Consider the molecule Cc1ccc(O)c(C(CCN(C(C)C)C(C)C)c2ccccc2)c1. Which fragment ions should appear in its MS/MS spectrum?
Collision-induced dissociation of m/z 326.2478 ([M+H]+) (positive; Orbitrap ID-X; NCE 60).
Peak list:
(55.0176; 8)
(72.0805; 26)
(91.0539; 72)
(93.0696; 21)
(95.0488; 9)
(115.0540; 17)
(117.0696; 39)
(119.0853; 67)
(121.0645; 100)
(141.0697; 8)
(147.0802; 52)
(154.0776; 8)
(169.1010; 10)
(179.0854; 22)
(182.0725; 42)
(197.0959; 53)
